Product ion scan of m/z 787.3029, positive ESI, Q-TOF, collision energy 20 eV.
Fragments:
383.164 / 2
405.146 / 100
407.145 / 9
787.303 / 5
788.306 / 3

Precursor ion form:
[2M+Na]+
Which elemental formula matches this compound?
C18H26N2O5S
